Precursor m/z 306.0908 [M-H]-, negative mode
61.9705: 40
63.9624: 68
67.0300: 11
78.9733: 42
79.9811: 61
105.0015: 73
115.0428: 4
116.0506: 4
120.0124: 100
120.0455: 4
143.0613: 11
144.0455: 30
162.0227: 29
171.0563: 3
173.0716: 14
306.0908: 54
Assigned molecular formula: C14H17N3O3S
Which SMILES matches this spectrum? O=S(=O)(NCC(O)c1ccc(-n2cccn2)cc1)C1CC1
Instrument: Orbitrap ID-X, MSn scans merged into one pseudo-MS2
Which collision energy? stepped or merged NCE 20/30/40/60
